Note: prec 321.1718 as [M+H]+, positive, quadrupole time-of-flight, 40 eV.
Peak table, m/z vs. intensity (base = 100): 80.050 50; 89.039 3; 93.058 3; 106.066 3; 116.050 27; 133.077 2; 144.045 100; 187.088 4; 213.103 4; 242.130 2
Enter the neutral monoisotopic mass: 320.1637. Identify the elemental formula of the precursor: C19H21N4O+. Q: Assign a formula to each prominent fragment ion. 144.045 C9H6NO+; 116.050 C8H6N+; 80.050 C5H6N+. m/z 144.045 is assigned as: C9H6NO+. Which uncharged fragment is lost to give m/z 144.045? C10H15N3. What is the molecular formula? C19H20N4O. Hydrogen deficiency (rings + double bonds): 12. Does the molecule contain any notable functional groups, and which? amide; tertiary amine; nitrile; benzene ring; pyridine; piperazine. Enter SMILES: Cc1cc(C#N)ccc1C(=O)N1CCN(Cc2ccncc2)CC1.
